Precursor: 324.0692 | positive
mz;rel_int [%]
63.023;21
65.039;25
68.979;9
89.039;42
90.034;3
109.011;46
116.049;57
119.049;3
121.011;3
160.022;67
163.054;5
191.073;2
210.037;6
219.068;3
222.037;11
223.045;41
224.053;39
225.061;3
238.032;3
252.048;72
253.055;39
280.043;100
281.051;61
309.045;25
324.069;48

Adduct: [M+H]+
Neutral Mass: 323.0616
Candidate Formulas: C18H13NO3S (+1.0 ppm), C10H14F5NO3S (+1.4 ppm), C12H19Cl2N3OS (-2.1 ppm); 40 CHNOPSFCl formulas within 5 ppm
Formula: C18H13NO3S
Precursor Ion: C18H14NO3S+
Fragments: 281.051 C16H11NO2S+, 280.043 C16H10NO2S+, 252.048 C15H10NOS+
Smiles: CCc1cc2c(=O)c(-c3nc4ccccc4s3)coc2cc1O
Instrument: Orbitrap ID-X, MSn scans merged into one pseudo-MS2
Collision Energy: NCE 20/40/60 merged
